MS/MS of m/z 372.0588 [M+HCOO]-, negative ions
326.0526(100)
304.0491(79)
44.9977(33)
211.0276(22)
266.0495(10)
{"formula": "C14H17NO4S2", "fragments": "326.0526 C14H16NO4S2-; 266.0495 C12H12NO4S-; 44.9977 CHO2-", "instrument": "Orbitrap ID-X", "collision_energy": "20% (normalized)"}
